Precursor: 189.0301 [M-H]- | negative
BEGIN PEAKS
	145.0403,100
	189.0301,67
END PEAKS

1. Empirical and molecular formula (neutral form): C9H6N2O3
2. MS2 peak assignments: 145.0403 C8H5N2O-
3. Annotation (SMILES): O=C(O)c1c[nH]c2ccncc2c1=O
4. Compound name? 4-HYDROXY-1,6-NAPHTHYRIDINE-3-CARBOXYLIC ACID
5. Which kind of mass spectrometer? Orbitrap ID-X
6. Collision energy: 20% (normalized)
